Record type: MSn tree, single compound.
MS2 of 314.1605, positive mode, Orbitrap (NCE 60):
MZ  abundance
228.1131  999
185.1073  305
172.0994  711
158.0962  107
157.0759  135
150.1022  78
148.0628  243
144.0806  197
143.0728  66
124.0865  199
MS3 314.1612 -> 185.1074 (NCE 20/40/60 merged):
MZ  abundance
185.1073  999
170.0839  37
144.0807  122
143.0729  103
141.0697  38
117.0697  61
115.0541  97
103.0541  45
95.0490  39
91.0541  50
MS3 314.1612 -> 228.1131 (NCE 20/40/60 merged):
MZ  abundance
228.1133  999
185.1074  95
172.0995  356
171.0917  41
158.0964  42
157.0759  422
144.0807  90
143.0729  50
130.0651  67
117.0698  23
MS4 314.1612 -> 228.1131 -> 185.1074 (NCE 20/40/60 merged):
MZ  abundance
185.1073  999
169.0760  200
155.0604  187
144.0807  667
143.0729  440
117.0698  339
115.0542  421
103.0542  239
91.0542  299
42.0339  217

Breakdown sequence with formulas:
C16H20N5O2+ -(C4H7N3O2)-> C12H13N2+
C16H20N5O2+ -(C3H6N2O)-> C13H14N3O+ -(CHNO)-> C12H13N2+
ADDUCT	[M+H]+
FORMULA	C16H19N5O2
SMILES	Cn1nccc1-c1ccc(CCNC(=O)N2CCNC2=O)cc1
NAME	N-{2-[4-(1-methyl-1H-pyrazol-5-yl)phenyl]ethyl}-2-oxoimidazolidine-1-carboxamide
